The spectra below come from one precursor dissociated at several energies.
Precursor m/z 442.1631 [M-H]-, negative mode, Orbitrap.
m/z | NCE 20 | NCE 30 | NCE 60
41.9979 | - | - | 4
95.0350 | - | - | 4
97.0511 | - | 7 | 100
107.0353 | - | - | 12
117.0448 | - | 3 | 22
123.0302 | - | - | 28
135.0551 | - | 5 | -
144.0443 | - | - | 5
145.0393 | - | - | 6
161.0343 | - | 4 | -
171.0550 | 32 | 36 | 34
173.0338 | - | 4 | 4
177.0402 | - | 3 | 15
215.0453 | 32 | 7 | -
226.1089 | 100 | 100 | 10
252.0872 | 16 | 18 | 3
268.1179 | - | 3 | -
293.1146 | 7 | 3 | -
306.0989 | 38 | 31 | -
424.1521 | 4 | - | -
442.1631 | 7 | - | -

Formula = C23H21N7O3
Smiles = O=C(CC1NC(=O)c2ccccc2NC1=O)Nc1n[nH]c(CCc2c[nH]c3ccccc23)n1
